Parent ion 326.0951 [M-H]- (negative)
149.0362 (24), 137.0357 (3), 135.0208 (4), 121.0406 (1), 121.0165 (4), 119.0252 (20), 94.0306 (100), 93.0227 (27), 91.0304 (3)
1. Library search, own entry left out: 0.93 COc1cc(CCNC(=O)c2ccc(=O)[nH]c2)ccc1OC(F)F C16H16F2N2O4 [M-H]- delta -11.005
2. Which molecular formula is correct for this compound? C17H14FN3O3
3. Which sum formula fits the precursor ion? C17H13FN3O3-
4. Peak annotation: 137.0357 C6H5N2O2-; 121.0165 C6H3NO2-; 119.0252 C6H3N2O-
5. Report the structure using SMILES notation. n1c(CCNC(=O)c2ccc(O)nc2)coc1-c1ccc(F)cc1
6. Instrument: Bruker timsTOF Pro 2
7. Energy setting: 60 eV
8. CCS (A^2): 185.1
